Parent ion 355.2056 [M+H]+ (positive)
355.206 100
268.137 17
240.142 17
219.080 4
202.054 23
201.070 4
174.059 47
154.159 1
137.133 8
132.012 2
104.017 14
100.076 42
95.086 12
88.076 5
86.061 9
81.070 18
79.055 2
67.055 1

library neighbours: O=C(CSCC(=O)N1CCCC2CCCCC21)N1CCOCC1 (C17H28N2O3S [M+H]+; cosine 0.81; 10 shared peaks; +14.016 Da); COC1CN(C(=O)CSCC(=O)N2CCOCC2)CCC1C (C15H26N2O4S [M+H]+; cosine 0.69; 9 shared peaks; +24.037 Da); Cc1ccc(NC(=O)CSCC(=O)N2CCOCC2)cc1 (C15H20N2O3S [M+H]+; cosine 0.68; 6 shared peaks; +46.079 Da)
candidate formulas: C26H26O (-0.1 ppm), C18H30N2O3S (+1.7 ppm), C16H35O4PS (-2.9 ppm); 43 CHNOPSFCl formulas within 10 ppm
formula: C18H30N2O3S
fragments: 202.054 C8H12NO3S+; 174.059 C7H12NO2S+; 100.076 C5H10NO+
rdbe: 5
smiles: O=C(CSCC(=O)N1CCOCC1)NC1CCC2CCCCC2C1
name: N-(decahydronaphthalen-2-yl)-2-{[2-(morpholin-4-yl)-2-oxoethyl]sulfanyl}acetamide
instrument: Bruker timsTOF Pro 2
collision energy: stepped 20/40/60 eV
ccs: 194.8
